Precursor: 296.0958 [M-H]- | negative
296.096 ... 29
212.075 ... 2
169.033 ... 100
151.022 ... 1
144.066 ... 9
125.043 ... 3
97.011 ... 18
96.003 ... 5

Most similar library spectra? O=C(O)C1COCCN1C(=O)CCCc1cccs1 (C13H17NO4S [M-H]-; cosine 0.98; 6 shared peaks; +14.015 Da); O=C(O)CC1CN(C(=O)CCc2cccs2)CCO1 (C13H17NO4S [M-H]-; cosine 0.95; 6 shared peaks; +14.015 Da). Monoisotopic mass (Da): 297.1035. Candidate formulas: C14H19NO4S (-1.4 ppm), C15H20FNS2 (+3.2 ppm), C18H11N5 (+5.5 ppm), C9H14F3N5O3 (-6.1 ppm), C11H18ClF2N3O2 (-8.4 ppm); 33 CHNOPSFCl formulas within 10 ppm. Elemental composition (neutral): C14H19NO4S. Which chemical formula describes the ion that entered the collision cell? C14H18NO4S-. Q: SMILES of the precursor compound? O=C(O)CC1CN(C(=O)CCCc2cccs2)CCO1. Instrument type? Bruker timsTOF Pro 2. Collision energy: stepped 20/40/60 eV. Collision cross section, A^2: 170.1.
